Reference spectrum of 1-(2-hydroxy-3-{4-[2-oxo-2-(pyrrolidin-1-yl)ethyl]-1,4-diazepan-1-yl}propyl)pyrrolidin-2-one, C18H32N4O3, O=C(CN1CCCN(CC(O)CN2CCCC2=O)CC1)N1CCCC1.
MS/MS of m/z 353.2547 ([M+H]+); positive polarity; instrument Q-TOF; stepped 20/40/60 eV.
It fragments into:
m/z, rel_int, assignment
72.081, 3, C4H10N+
84.082, 8, C5H10N+
98.061, 14, C5H8NO+
112.076, 4, C6H10NO+
112.100, 3, C6H12N2+
115.124, 5, C6H15N2+
140.071, 16, C7H10NO2+
142.087, 28, C7H12NO2+
169.134, 12, C9H17N2O+
185.129, 3, C9H17N2O2+
254.187, 6, C13H24N3O2+
353.256, 100, C18H33N4O3+
